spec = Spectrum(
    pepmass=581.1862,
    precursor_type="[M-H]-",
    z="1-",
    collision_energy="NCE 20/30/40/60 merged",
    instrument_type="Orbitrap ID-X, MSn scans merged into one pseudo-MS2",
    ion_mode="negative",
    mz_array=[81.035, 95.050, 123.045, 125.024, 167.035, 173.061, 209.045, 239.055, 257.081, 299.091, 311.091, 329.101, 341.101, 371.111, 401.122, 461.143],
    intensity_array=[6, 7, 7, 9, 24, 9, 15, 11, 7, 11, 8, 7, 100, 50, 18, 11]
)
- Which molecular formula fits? C27H34O14
- Assigned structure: O=C(CCc1ccccc1)c1c(O)c(C2OC(CO)C(O)C(O)C2O)c(O)c(C2OC(CO)C(O)C(O)C2O)c1O
